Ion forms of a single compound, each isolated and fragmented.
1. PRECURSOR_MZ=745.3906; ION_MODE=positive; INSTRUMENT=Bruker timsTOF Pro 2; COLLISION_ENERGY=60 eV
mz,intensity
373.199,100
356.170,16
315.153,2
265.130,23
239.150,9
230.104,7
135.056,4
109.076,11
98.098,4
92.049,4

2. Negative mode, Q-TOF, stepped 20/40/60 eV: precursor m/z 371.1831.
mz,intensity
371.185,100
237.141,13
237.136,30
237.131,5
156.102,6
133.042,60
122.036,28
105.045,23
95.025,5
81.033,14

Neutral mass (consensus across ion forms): 372.1917 from 745.3906 as [2M+H]+, 372.1904 from 371.1831 as [M-H]-
Question: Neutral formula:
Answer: C18H24N6O3
Question: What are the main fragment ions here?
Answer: from the [2M+H]+ precursor, 373.199 C18H25N6O3+; 265.130 C12H17N4O3+; 239.150 C11H19N4O2+; 230.104 C11H12N5O+; 109.076 C6H9N2+
Question: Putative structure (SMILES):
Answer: CC1CN(C(=O)Cn2cc(NC(=O)NCc3cccnc3)cn2)CC(C)O1
